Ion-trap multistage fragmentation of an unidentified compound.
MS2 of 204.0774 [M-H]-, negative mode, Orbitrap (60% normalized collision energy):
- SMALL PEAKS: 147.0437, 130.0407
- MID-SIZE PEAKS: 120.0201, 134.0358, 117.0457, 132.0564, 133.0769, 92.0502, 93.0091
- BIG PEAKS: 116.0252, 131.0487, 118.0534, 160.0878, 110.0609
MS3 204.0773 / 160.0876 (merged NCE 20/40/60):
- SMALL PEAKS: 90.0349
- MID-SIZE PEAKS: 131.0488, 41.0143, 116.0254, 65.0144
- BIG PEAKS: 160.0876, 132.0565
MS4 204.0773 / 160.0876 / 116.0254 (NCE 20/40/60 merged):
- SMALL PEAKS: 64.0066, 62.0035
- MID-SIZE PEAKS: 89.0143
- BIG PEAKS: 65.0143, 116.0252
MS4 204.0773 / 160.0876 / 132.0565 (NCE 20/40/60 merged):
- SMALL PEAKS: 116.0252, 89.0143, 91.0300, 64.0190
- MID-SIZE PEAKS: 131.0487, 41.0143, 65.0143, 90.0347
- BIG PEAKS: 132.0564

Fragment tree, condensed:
C10H10N3O2-, minus CO2 gives C9H10N3-, minus C3H8 gives C6H2N3-
C10H10N3O2-, minus CO2 gives C9H10N3-, minus C2H4 gives C7H6N3-
Formula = C10H11N3O2
Smiles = C(=O)(O)c1cc(C)nc2c1cnn2CC
